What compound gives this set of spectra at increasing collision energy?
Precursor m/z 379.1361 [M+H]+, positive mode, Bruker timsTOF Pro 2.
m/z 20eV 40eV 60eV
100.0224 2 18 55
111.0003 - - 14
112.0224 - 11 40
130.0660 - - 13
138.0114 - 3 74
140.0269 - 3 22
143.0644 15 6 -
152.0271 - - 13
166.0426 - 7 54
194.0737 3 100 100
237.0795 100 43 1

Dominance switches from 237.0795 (C12H14ClN2O+) to 194.0737 (C11H13ClN+) across the collision energy range.
1. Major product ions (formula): 237.0795 C12H14ClN2O+; 194.0737 C11H13ClN+; 152.0271 C6H6N3S+; 143.0644 C6H11N2S+; 140.0269 C7H7ClN+; 138.0114 C5H4N3S+; 130.0660 C9H8N+; 112.0224 C5H6NS+
2. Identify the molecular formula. C18H23ClN4OS
3. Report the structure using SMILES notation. Cc1csc(CN(C)C(=O)NC2CCCN(c3ccccc3Cl)C2)n1
